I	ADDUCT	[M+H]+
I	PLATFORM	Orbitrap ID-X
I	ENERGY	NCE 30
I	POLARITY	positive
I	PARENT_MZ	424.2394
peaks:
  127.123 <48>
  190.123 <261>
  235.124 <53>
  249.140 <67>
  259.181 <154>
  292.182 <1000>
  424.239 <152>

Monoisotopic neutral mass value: 423.2322
Possible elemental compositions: C25H30FN3O2 (-0.2 ppm), C12H29F4N9O3 (-1.9 ppm), C20H33F4N3S (-2.4 ppm), C20H33N5O3S (+4.0 ppm); 35 CHNOPSFCl formulas within 5 ppm
Candidate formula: C25H30FN3O2
Formula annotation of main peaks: 292.182 C16H23FN3O+, 259.181 C16H23N2O+, 190.123 C12H16NO+
Proposed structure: Cc1cccc(CC(=O)N2CCCN(C3CCN(Cc4ccc(F)cc4)C3=O)CC2)c1
Putative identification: 1-[(4-FLUOROPHENYL)METHYL]-3-{4-[2-(3-METHYLPHENYL)ACETYL]-1,4-DIAZEPAN-1-YL}PYRROLIDIN-2-ONE
